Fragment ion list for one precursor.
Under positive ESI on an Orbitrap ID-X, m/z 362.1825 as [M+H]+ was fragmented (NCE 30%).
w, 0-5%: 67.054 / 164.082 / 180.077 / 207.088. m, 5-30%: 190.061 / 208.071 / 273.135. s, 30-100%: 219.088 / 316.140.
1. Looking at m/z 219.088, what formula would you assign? C10H11N4O2+
2. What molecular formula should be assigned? C17H23N5O4
3. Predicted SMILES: CCOC(=O)NC1CCN(C(=O)c2cc(C)nc3c2c(=O)[nH]n3C)CC1
